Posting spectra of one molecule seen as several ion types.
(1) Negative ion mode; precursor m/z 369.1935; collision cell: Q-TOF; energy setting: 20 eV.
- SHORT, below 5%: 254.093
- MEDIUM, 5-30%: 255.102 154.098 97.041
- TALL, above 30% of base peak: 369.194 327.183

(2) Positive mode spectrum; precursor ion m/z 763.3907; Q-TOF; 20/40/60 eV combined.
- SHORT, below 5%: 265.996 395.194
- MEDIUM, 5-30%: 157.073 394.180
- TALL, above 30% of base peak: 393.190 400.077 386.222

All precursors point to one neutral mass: 370.2008 from 369.1935 as [M-H]-, 370.2007 from 763.3907 as [2M+Na]+.
{"formula": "C20H26N4O3", "fragments": "from the [M-H]- precursor, 327.183 C18H23N4O2-; 254.093 C14H12N3O2-; 154.098 C7H12N3O-; 97.041 C4H5N2O-", "smiles": "c1(NC(CCCC)C(=O)Nc2cc(C)on2)ccc2c(c1)CCCC(=O)N2"}
